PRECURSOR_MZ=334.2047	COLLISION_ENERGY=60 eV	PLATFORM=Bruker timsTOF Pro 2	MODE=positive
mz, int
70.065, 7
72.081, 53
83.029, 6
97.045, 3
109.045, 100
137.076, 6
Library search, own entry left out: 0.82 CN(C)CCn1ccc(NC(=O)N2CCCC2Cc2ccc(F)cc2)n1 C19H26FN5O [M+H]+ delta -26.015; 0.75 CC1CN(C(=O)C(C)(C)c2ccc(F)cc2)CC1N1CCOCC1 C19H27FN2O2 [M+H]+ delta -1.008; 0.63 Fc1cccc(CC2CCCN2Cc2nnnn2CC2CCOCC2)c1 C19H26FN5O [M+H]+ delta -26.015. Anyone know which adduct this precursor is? [M+H]+. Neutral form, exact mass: 333.1965. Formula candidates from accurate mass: C14H25F2N5O2 (-0.6 ppm), C19H28ClN3 (+0.7 ppm), C17H24FN5O (+2.8 ppm), C18H33Cl2N (-4.7 ppm), C20H23N5 (+6.2 ppm); 17 CHNOPSFCl formulas within 10 ppm. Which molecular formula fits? C17H24FN5O. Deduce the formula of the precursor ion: C17H25FN5O+. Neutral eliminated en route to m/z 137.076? C8H15N5O. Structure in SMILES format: CN(C)CCn1ccc(NC(=O)NC(C)(C)c2cccc(F)c2)n1.
